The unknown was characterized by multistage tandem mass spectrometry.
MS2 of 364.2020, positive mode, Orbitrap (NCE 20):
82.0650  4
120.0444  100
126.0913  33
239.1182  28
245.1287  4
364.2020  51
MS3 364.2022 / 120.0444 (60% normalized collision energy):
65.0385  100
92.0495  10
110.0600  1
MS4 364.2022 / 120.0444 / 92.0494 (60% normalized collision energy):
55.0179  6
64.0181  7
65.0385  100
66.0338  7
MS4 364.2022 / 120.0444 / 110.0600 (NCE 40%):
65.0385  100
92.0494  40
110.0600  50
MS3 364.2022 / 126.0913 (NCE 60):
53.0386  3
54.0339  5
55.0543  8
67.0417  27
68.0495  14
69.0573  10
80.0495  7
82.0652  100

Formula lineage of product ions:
C22H26N3O2+, minus C15H20N2O gives C7H6NO+, minus CO gives C6H6N+
C22H26N3O2+, minus C15H14N2O gives C7H12NO+
Ion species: [M+H]+
What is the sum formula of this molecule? C22H25N3O2
Annotation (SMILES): O=C(CCC1CCNC1)Nc1ccc(C(=O)N2CCc3ccccc32)cc1
